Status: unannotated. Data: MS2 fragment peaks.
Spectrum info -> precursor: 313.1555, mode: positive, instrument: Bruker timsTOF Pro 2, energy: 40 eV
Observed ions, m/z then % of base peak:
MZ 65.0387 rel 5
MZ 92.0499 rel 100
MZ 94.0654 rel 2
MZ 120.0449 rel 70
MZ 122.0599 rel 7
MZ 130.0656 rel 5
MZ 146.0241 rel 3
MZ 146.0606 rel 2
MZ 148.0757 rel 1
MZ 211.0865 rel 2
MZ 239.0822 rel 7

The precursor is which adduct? [M+H]+
Predicted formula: C18H20N2O3
Give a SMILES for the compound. CCOC(=O)c1ccccc1N(CC)C(=O)c1cncc(C)c1
